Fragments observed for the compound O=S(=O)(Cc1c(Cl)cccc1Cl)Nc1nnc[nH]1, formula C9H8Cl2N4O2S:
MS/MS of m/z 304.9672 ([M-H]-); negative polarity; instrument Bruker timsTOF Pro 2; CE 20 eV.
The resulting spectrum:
ProductMz;int (%)
82.0291;34.0
145.9902;58.0
158.9770;3.4
193.0286;3.3
205.0293;44.7
221.0240;28.7
268.9918;17.1
304.9685;100.0
Ion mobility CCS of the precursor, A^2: 154.6
